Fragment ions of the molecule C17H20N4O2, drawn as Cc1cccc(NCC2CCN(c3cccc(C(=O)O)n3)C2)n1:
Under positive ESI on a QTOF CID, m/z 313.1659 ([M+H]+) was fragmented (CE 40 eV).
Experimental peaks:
strong (>30%): 107.0615 [C6H7N2+] 121.0769 [C7H9N2+] 147.0927 [C9H11N2+] 161.1084 [C10H13N2+]
medium (5-30%): 78.0341 [C5H4N+] 92.0504 [C6H6N+] 133.0769 [C8H9N2+] 159.0921 [C10H11N2+] 175.1230 [C11H15N2+] 176.1302 [C11H16N2+] 267.1608 [C16H19N4+]
weak (<5%): 94.0658 [C6H8N+] 95.0616 [C5H7N2+] 109.0776 [C6H9N2+] 145.0776 [C9H9N2+] 146.0853 [C9H10N2+] 146.0961 [C10H12N+] 163.1227 [C10H15N2+] 173.1080 [C11H13N2+] 269.1753 [C16H21N4+]
